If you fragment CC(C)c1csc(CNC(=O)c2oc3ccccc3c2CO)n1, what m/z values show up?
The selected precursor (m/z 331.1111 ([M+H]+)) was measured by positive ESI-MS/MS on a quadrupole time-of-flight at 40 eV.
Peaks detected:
(140.0535 m/z, 100) "C7H10NS+" / (99.0269 m/z, 15) / (85.0113 m/z, 9) / (79.0549 m/z, 9) / (113.0426 m/z, 8) / (107.0734 m/z, 6) / (94.0658 m/z, 5) / (159.0445 m/z, 4) "C10H7O2+" / (256.0800 m/z, 3) / (77.0395 m/z, 2) "C6H5+"
Ion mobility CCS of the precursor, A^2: 180.5
